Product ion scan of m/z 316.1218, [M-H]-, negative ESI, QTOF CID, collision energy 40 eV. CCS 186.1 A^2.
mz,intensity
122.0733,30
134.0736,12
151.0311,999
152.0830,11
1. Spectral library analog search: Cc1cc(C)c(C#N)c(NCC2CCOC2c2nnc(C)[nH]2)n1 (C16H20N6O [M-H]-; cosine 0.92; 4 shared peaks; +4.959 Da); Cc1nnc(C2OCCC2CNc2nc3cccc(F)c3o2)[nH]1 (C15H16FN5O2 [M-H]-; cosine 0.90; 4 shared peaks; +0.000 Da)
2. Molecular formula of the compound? C15H16FN5O2
3. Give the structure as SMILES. Cc1nnc(C2OCCC2CNc2nc3c(F)cccc3o2)[nH]1
